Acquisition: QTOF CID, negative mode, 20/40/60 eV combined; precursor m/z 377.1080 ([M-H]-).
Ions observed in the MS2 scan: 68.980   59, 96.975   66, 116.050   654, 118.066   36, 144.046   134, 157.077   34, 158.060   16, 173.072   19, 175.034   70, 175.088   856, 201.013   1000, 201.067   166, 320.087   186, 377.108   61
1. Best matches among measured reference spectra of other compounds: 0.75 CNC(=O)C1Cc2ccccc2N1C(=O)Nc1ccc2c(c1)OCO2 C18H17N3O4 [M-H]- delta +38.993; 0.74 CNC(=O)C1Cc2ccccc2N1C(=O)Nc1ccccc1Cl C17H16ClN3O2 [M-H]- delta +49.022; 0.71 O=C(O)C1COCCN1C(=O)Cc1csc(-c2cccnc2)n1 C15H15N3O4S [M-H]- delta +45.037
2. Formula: C20H18N4O2S
3. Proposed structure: CNC(=O)C1Cc2ccccc2N1C(=O)Cc1csc(-c2cccnc2)n1
